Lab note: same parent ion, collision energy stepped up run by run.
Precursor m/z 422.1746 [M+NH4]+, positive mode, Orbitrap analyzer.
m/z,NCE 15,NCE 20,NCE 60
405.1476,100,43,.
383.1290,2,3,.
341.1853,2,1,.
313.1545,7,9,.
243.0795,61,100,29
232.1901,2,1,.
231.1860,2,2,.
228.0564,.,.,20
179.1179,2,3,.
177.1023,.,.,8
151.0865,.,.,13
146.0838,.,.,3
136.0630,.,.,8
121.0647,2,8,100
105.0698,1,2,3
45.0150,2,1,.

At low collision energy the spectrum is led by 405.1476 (C20H25N2O5S+); at high energy, 121.0647 (C8H9O+) takes over.
FRAGMENTS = 405.1476 C20H25N2O5S+; 243.0795 C10H15N2O3S+; 151.0865 C8H11N2O+; 121.0647 C8H9O+
FORMULA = C20H24N2O5S
SMILES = COc1ccc(CCC(=O)Nc2cc(N3CCCS3(=O)=O)ccc2OC)cc1
